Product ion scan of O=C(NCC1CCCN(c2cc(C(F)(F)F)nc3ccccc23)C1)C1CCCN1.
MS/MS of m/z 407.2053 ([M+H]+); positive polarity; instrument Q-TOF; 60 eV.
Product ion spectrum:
70.066 ... 100 | 193.058 ... 12 | 198.052 ... 13 | 205.058 ... 18 | 213.063 ... 40 | 225.063 ... 48 | 239.078 ... 34 | 279.110 ... 10 | 281.127 ... 42 | 293.127 ... 9 | 310.152 ... 21 | 338.150 ... 20
Ion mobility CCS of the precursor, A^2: 188.3
